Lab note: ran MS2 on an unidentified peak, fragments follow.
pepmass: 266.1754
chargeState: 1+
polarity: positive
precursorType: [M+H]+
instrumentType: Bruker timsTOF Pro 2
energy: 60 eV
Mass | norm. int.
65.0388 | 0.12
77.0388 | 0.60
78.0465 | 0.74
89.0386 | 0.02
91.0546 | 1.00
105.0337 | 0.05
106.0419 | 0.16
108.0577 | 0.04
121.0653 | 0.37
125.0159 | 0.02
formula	C15H23NO3
groups	alcohol, methoxy, secondary amine, benzene ring
smiles	COc1ccc(OC)c(CNC2CCC(O)CC2)c1
